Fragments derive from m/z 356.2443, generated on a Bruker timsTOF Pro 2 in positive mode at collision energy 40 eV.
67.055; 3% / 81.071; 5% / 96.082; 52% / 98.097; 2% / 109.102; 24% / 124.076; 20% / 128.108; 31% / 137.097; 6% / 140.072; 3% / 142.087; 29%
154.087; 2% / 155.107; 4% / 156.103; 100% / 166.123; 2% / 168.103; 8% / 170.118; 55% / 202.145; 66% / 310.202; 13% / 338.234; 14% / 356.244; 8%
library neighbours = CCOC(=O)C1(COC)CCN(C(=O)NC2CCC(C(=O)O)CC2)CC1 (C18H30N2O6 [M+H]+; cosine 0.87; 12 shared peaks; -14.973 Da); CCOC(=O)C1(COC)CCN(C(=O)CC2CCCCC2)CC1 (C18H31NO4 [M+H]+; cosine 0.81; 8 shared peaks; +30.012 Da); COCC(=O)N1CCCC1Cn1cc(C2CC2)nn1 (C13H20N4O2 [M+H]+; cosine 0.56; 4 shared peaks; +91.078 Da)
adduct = [M+H]+
neutral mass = 355.2359
candidate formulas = C12H33N7O3S (+1.3 ppm), C19H33NO5 (+3.2 ppm), C19H34ClN3O (-5.7 ppm), C15H35FN3O3P (-8.4 ppm); 18 CHNOPSFCl formulas within 10 ppm
formula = C19H33NO5
fragments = 202.145 C10H20NO3+; 170.118 C9H16NO2+; 156.103 C8H14NO2+
rdbe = 4
smiles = CCCC1CC(C(=O)N2CCC(COC)(C(=O)OCC)CC2)CCO1
